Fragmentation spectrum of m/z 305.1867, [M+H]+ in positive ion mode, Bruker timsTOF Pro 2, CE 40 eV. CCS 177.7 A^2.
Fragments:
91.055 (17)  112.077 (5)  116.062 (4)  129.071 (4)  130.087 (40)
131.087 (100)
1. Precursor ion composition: C17H25N2O3+
2. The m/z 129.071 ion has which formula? C10H9+
3. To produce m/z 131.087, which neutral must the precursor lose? C7H14N2O3
4. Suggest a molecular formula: C17H24N2O3
5. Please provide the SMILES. O=C(CN1CC(O)CC1CO)NC1CCCc2ccccc21
